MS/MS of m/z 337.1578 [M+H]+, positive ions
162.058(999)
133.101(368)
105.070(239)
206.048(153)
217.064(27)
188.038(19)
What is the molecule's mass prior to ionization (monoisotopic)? 336.1508. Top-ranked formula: C17H24N2O3S. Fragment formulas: 162.058 C6H12NO2S+, 133.101 C10H13+, 105.070 C8H9+. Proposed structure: S1(=O)(=O)CCC2CN(C(=O)NCc3ccccc3C(C)C)CC21. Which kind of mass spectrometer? Orbitrap ID-X. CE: 30% (normalized).
